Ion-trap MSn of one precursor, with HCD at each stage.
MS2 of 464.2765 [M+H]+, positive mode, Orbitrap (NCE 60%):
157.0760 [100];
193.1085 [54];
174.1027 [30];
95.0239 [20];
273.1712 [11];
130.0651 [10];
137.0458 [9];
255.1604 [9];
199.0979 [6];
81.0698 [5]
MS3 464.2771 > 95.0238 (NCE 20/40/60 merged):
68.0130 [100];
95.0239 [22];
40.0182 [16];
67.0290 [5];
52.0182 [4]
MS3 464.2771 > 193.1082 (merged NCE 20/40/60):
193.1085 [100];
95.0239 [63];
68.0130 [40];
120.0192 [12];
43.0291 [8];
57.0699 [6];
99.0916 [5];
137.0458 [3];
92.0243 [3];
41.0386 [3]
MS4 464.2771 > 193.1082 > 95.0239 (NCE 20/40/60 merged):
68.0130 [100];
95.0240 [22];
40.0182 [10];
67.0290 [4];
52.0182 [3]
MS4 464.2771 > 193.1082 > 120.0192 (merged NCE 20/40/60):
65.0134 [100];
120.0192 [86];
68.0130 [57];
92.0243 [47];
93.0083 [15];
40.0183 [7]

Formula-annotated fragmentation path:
C25H34N7O2+ -(C16H21N3O)-> C9H13N4O+
formula: C25H33N7O2
class: Organoheterocyclic compounds > Azoles > Imidazoles
smiles: CCCCNc1ncc(C(=O)NCc2ccc(-n3ccnc3)cc2)c(NC2CCC(O)CC2)n1
